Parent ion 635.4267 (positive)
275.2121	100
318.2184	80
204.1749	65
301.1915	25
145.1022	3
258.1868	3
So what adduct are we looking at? [2M+H]+
Molecular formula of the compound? C18H27N3O2
Annotate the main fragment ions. 318.2184 C18H28N3O2+; 275.2121 C17H27N2O+; 204.1749 C14H22N+
functional_groups: amide, urea, benzene ring, pyrrolidine
Resolved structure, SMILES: CC(NC(N)=O)C(=O)N1CCC(Cc2ccc(C(C)C)cc2)C1
MS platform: Bruker timsTOF Pro 2
CE: 20/40/60 eV combined
Collision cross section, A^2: 244.5
